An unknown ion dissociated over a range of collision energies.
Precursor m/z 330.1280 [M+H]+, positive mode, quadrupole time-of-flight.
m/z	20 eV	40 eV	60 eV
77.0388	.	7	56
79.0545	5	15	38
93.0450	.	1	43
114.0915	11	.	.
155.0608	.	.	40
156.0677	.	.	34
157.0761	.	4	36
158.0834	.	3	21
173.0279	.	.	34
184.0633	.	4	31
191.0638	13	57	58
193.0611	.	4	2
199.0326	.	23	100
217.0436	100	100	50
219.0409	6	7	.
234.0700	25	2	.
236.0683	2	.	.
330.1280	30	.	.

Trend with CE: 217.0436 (C11H9N2OS+) dominant early, 199.0326 (C11H7N2S+) dominant late.
Q: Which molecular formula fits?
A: C17H19N3O2S
Q: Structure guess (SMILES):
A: Cc1cc(-c2ncccc2NC(=O)NC2C=CC(CO)C2)cs1
